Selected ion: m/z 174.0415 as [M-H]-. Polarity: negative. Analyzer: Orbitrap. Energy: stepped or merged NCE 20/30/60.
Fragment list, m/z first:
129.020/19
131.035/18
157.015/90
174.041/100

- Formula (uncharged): C7H5N5O
- Enter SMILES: N#Cc1c[nH]c2[nH]c(N)nc(=O)c12
- Assigned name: 2-AMINO-4-OXO-4,7-DIHYDRO-3H-PYRROLO[2,3-D]PYRIMIDINE-5-CARBONITRILE
- Biological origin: Streptomyces qinglanensis, Escherichia coli
